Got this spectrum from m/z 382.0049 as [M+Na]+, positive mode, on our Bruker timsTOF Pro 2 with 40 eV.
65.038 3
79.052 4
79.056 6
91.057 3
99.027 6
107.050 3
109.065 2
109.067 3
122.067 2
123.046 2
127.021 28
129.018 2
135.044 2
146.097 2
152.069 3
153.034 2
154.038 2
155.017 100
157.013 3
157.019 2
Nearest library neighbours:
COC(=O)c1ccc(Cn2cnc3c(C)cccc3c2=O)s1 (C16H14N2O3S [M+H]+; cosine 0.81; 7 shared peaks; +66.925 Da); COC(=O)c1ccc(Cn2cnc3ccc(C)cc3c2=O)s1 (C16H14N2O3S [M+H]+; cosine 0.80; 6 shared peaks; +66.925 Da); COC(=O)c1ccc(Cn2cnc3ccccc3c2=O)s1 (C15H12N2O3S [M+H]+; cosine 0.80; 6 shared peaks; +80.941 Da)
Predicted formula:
C15H15Cl2NO3S
State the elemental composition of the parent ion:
C15H15Cl2NNaO3S+
What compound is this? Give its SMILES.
CCOc1ccc(C)cc1S(=O)(=O)Nc1cc(Cl)ccc1Cl
Name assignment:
N-(2,5-dichlorophenyl)-2-ethoxy-5-methylbenzene-1-sulfonamide
